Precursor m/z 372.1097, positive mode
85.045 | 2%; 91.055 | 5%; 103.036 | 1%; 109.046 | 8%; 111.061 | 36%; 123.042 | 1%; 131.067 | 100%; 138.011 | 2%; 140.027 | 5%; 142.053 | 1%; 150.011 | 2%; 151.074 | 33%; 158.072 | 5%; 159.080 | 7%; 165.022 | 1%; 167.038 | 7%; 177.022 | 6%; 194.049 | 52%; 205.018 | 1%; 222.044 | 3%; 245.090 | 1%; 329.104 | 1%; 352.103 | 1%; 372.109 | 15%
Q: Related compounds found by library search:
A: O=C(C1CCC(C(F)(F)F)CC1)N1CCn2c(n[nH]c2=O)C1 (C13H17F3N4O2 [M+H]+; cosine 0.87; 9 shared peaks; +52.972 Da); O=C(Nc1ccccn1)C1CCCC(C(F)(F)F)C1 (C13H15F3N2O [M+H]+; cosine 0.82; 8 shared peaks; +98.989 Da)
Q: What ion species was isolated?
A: [M+H]+
Q: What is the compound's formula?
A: C17H17ClF3N3O
Q: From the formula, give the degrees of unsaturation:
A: 9
Q: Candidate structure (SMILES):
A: O=C(Nc1cnn(-c2ccccc2Cl)c1)C1CCC(C(F)(F)F)CC1
Q: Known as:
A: N-[1-(2-chlorophenyl)-1H-pyrazol-4-yl]-4-(trifluoromethyl)cyclohexane-1-carboxamide
Q: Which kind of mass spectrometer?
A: Bruker timsTOF Pro 2
Q: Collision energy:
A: 40 eV
Q: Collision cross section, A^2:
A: 188.3
